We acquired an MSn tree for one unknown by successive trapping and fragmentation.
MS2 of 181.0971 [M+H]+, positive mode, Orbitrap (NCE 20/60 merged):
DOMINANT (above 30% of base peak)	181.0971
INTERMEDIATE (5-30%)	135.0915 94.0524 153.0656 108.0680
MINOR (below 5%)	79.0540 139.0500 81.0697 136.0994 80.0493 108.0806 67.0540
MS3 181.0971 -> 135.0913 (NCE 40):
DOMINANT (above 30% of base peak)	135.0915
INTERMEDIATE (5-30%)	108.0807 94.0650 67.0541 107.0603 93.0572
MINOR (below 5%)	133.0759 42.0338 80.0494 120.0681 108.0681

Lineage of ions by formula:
C9H13N2O2+ -(CH2O2)-> C8H11N2+
Composition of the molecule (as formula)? C9H12N2O2. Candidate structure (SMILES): O=C([O-])C[n+]1c[nH]c2c1CCCC2.
